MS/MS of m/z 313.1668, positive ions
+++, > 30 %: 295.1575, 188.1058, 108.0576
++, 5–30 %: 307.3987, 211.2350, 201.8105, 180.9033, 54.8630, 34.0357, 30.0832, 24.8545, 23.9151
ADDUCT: [M+H-CH3OH]+
NEUTRAL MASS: 344.1848
CANDIDATE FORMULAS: C10H26ClFN8O2 (+1.8 ppm), C18H24N4O3 (+2.6 ppm), C13H22F2N8O (-7.9 ppm), C15H25F5N2O (-8.6 ppm); 42 CHNOPSFCl formulas within 10 ppm
FORMULA: C18H24N4O3
PRECURSOR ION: C17H21N4O2+
GROUPS: amide; methoxy; secondary amine; benzene ring; piperidine; imidazole
SMILES: COc1ccc(C(=O)N2CCC(NCc3ncc[nH]3)CC2)c(OC)c1
INSTRUMENT: Bruker timsTOF Pro 2
COLLISION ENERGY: 20 eV
CCS: 173.2
